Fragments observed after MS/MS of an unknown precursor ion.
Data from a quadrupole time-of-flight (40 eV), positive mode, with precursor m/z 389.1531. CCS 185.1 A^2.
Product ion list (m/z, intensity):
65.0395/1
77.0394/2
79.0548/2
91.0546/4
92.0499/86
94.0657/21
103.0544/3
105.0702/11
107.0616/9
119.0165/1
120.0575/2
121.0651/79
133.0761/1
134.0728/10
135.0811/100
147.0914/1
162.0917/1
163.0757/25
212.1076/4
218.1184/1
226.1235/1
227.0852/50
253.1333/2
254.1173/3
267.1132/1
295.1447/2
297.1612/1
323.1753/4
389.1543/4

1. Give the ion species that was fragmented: [M+H]+
2. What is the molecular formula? C20H24N2O4S
3. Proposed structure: COc1cccc(CCC(=O)N(Cc2cccnc2)C2CCS(=O)(=O)C2)c1
